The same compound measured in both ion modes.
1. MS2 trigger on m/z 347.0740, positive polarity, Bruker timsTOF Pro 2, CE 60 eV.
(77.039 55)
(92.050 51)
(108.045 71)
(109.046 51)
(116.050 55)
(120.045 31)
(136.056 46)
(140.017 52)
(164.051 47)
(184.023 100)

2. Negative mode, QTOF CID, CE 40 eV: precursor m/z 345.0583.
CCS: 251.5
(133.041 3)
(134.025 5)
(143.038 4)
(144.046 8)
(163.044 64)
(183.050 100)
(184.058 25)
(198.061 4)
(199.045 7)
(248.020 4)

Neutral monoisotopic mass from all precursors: 346.0667 from 347.0740 as [M+H]+, 346.0656 from 345.0583 as [M-H]-.
FORMULA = C11H12F2N6O3S
FRAGMENTS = from the [M-H]- precursor, 248.020 C9H8F2NO3S-; 184.058 C9H8F2NO-; 144.046 C9H6NO-
SMILES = Cn1nnc(NS(=O)(=O)c2ccc(NC(=O)C(C)(F)F)cc2)n1
